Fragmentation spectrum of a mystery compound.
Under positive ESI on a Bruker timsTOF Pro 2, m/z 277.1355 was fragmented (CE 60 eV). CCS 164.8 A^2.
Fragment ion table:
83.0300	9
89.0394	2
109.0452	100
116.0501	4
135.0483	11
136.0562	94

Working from [M+H]+: M = 277.1355 - 1.0073 = 276.1282 Da.
Accurate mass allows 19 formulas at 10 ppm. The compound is C15H17FN2O2 (+3.0 ppm, 8 rings plus double bonds).
My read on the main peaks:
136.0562 C8H7FN+, loss of C7H11NO2
135.0483 C8H6FN+, loss of C7H12NO2
109.0452 C7H6F+, loss of C8H12N2O2; fluorobenzyl
Correct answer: N1(CC(=O)NC2CC2(C)C)C(=O)Cc2cc(F)ccc21 with formula C15H17FN2O2
